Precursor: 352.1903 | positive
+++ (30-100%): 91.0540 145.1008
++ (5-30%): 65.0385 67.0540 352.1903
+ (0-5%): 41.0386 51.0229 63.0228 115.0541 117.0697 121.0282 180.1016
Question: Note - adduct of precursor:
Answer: [M+H]+
Question: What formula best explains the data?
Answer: C22H25NO3
Question: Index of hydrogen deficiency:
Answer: 11
Question: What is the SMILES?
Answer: C1CCCC1(C(=O)NC(C)C1COc2ccccc2O1)c1ccccc1
Question: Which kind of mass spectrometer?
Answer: Orbitrap ID-X, MSn scans merged into one pseudo-MS2
Question: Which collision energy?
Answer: NCE 20/30/40/60 merged
